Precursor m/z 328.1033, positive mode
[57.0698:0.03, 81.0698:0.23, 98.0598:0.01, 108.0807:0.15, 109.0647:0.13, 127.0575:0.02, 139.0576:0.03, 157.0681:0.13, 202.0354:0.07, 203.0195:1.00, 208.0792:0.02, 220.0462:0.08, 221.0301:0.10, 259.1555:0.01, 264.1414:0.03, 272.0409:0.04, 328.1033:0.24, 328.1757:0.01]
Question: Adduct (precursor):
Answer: [M+H]+
Question: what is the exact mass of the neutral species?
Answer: 327.0963
Question: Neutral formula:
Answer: C15H21NO3S2
Question: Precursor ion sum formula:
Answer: C15H22NO3S2+
Question: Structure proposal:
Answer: O=S(=O)(NC(=O)C1CC=CCC1)c1ccc(C(C)(C)C)s1
Question: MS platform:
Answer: Orbitrap ID-X
Question: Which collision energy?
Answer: NCE 20
